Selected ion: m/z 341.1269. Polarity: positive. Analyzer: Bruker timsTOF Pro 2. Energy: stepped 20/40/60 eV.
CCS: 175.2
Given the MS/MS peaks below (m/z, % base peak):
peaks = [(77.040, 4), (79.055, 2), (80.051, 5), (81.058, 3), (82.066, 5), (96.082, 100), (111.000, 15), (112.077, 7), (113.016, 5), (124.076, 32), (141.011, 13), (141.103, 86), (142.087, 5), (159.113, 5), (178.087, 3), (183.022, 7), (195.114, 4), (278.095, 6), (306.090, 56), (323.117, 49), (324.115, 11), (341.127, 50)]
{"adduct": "[M+H]+", "neutral_losses": "H2O (water) to 323.117", "formula": "C16H21ClN2O4", "groups": "amide, alcohol, benzene ring, piperidine, aryl chloride", "smiles": "c1cc(OCCC(=O)N2CCCC(O)(CC(N)=O)C2)ccc1Cl"}
